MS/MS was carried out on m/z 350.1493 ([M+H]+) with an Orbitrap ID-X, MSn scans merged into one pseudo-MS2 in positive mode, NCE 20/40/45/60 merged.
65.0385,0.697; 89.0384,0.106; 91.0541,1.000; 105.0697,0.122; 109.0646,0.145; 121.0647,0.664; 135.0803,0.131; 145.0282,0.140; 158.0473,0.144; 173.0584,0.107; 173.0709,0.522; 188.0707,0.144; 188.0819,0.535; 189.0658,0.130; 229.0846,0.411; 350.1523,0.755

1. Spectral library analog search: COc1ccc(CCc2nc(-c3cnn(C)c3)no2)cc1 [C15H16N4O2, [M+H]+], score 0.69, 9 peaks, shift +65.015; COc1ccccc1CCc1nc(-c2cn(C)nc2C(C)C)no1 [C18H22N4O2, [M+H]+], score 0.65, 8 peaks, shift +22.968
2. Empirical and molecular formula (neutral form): C20H19N3O3
3. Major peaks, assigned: 121.0647 C8H9O+; 91.0541 C7H7+; 65.0385 C5H5+
4. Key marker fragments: 91.0541 = benzyl/tropylium
5. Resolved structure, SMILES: c12ccc(-c3noc(CCc4ccccc4OC)n3)cc1nc(CC)o2
